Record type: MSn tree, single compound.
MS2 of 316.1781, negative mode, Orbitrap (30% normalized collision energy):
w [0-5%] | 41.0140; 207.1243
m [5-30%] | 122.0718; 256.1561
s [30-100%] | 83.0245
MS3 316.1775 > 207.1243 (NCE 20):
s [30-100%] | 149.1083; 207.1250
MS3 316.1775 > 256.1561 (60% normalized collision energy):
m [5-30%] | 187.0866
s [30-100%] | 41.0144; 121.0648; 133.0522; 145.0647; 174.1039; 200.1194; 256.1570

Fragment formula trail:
C16H22N5O2- -(C2H4O2)-> C14H18N5-
{"adduct": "[M-H]-", "formula": "C16H23N5O2", "name": "3-cyclohexyl-N-[2-(5-methyl-1,2,4-oxadiazol-3-yl)propan-2-yl]-1H-pyrazole-5-carboxamide", "smiles": "n1c(C(C)(C)NC(=O)c2cc(C3CCCCC3)[nH]n2)noc1C"}
